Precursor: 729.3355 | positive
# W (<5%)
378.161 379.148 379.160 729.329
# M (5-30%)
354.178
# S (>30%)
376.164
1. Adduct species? [2M+Na]+
2. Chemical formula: C20H23N3O3
3. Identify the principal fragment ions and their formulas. 376.164 C20H23N3NaO3+
4. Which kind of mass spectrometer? Bruker timsTOF Pro 2
5. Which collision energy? 20 eV
6. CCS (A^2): 266.8
